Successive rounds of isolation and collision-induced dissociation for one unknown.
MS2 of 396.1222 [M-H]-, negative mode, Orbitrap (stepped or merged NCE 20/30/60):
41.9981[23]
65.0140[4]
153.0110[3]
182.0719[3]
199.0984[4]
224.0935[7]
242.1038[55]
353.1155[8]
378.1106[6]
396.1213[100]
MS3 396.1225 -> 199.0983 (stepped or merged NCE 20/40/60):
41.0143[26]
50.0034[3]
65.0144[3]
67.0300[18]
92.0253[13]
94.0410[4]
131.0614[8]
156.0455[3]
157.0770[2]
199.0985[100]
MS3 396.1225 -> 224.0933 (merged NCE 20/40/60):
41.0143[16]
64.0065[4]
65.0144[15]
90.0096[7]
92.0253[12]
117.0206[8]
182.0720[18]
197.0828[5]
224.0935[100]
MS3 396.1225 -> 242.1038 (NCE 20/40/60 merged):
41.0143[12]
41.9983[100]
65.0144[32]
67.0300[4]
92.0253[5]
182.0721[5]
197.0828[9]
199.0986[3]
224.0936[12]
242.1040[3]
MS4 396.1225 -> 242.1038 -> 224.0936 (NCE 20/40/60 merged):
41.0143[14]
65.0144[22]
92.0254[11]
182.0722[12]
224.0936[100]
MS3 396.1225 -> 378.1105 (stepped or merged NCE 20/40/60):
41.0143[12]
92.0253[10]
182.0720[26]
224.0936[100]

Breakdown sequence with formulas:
C20H19ClN5O2- -(C9H8ClNO2)-> C11H11N4-
C20H19ClN5O2- -(C8H9ClO2)-> C12H10N5-
C20H19ClN5O2- -(C8H7ClO)-> C12H12N5O- -(H2O)-> C12H10N5-
C20H19ClN5O2- -(H2O)-> C20H17ClN5O-
Formula	C20H20ClN5O2
Smiles	c1(NCCc2ccc(O)c(Cl)c2)ncc(C(N)=O)c(NCc2ccccc2)n1
